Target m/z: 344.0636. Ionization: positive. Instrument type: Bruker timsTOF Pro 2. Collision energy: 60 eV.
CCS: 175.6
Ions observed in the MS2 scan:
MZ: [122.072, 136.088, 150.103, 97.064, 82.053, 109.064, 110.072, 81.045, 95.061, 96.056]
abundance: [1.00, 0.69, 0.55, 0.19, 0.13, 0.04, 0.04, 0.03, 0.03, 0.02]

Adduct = [M+H]+
Neutral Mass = 343.0558
Candidate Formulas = C14H15ClFN3O2S (+1.7 ppm), C10H5F4N9O (+2.9 ppm), C14H9F4N3O3 (-4.9 ppm), C13H10N7O3P (-5.7 ppm), C19H15Cl2NO (+9.5 ppm); 102 CHNOPSFCl formulas within 10 ppm
Formula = C14H15ClFN3O2S
Rdbe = 8
Groups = sulfone; benzene ring; aryl fluoride; aryl chloride
Smiles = O=S(=O)(Cc1nnc2n1CCCCC2)c1ccc(F)c(Cl)c1
